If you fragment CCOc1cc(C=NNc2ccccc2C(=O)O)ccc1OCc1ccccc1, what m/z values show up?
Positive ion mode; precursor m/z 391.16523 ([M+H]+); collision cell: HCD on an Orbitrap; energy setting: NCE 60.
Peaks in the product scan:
strong (>30%): 91.05393 [C7H7+] 137.04710 [C7H7NO2+]
medium (5-30%): 94.06489 [C6H8N+] 119.03639 [C7H5NO+] 120.04426 [C7H6NO+] 153.06985 [C12H9+]
weak (<5%): 65.03830 92.02543 [C6H4O+] 148.03925 [C8H6NO2+] 149.02330 152.06209 [C12H8+] 181.06500 [C13H9O+]
